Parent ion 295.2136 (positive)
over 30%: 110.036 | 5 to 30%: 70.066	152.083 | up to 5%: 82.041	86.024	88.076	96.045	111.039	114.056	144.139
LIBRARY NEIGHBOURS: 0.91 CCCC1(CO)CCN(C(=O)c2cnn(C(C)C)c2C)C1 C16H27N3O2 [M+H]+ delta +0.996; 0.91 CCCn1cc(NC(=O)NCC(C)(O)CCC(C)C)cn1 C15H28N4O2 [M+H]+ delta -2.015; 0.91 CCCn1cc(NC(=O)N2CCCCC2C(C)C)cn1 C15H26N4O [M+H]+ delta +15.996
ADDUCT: [M+H]+
NEUTRAL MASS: 294.2056
CANDIDATE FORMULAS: C12H27FN4O3 (-1.3 ppm), C15H26N4O2 (+2.5 ppm), C13H31N2O3P (-3.1 ppm), C10H27ClN8 (+5.4 ppm), C12H30N4O2S (-8.9 ppm); 10 CHNOPSFCl formulas within 10 ppm
FORMULA: C15H26N4O2
PRECURSOR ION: C15H27N4O2+
FRAGMENTS: 152.083 C7H10N3O+; 144.139 C8H18NO+; 110.036 C4H4N3O+; 70.066 C4H8N+
RDBE: 5
SMILES: CC(C)COC1CCN(C(=O)Nc2cnn(C(C)C)c2)C1
NAME: 3-(2-methylpropoxy)-N-[1-(propan-2-yl)-1H-pyrazol-4-yl]pyrrolidine-1-carboxamide
INSTRUMENT: Bruker timsTOF Pro 2
COLLISION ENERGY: 40 eV
CCS: 183.9
